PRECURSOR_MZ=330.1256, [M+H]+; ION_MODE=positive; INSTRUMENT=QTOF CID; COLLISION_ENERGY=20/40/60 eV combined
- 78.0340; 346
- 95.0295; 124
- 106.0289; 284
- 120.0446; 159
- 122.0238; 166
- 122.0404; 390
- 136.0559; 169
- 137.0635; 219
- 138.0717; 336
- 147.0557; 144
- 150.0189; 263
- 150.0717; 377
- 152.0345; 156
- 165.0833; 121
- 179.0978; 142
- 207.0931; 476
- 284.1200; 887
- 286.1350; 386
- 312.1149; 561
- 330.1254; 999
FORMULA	C17H16FN3O3
SMILES	O=C(O)c1ccc(C(=O)N2CCN(c3cccc(F)c3)CC2)cn1
